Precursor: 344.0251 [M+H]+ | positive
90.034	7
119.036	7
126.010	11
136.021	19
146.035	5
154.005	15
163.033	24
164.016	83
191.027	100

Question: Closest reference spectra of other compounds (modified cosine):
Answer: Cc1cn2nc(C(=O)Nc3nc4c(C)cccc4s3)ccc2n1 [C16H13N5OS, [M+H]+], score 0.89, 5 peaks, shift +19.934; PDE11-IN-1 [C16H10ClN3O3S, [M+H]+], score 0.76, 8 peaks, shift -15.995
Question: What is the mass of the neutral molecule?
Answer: 343.0182
Question: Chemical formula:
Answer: C16H10ClN3O2S
Question: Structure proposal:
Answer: Cc1ccc2c(c1)sc1nc(=O)n(-c3ccc(Cl)cc3)c(=O)n12
Question: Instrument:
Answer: Orbitrap ID-X
Question: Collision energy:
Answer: NCE 60
